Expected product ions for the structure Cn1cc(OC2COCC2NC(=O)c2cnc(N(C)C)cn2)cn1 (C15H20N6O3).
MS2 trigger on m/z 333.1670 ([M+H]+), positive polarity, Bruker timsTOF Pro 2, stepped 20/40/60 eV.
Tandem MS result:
150.067 100 C7H8N3O+
95.061 62 C5H7N2+
333.168 20 C15H21N6O3+
80.038 19 C4H4N2+
122.072 15 C6H8N3+
Collision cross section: 176.5
